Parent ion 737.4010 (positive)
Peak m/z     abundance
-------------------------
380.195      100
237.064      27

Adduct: [2M+Na]+
Formula: C20H27N3O3
Groups: methoxy, urea, benzene ring, pyridine
Smiles: c1cccc2c1cc(CNC(=O)N1CCCC(C)(OC)CC1)c(=O)n2C
Instrument: Bruker timsTOF Pro 2
Collision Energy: 60 eV
Ccs: 276.1
